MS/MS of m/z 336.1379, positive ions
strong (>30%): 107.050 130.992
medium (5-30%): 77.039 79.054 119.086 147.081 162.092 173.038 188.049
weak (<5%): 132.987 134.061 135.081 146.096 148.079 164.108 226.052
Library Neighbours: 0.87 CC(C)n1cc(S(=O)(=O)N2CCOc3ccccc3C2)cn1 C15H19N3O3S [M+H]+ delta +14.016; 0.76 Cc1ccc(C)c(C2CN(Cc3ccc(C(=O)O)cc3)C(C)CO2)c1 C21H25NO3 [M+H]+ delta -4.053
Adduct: [M+H]+
Neutral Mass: 335.1304
Formula: C16H21N3O3S
Fragments: 147.081 C10H11O+; 130.992 C3H3N2O2S+; 107.050 C7H7O+
Name: 2-methyl-4-{[1-(propan-2-yl)-1H-pyrazol-4-yl]sulfonyl}-2,3,4,5-tetrahydro-1,4-benzoxazepine
Smiles: CC1CN(S(=O)(=O)c2cnn(C(C)C)c2)Cc2ccccc2O1
Instrument: Bruker timsTOF Pro 2
Collision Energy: 40 eV
Ccs: 171.5
